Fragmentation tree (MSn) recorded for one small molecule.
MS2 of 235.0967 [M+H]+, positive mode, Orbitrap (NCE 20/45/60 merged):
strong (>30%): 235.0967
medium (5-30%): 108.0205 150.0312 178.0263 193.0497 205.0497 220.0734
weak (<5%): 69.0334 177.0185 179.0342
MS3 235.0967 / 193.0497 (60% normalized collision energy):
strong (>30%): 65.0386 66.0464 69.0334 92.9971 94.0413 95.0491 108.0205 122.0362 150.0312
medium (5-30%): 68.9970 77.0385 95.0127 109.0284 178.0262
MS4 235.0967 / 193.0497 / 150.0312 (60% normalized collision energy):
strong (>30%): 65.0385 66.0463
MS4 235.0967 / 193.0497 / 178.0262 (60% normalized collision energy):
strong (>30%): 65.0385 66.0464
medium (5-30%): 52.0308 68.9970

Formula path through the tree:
C13H15O4+, minus C3H6 gives C10H9O4+, minus C2H3O gives C8H6O3+
C13H15O4+, minus C3H6 gives C10H9O4+, minus CH3 gives C9H6O4+
Candidate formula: C13H14O4. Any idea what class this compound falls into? Benzopyrans / 1-benzopyrans. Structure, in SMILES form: COc1cc2c(c3c1C(=O)CC(C)O3)CCO2. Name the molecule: Antibiotic LL-D253gamma.
